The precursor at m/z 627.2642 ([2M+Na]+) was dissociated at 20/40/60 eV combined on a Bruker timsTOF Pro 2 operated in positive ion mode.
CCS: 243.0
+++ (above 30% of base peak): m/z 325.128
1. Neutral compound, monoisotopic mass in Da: 302.1379
2. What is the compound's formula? C15H18N4O3
3. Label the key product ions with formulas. 325.128 C15H18N4NaO3+
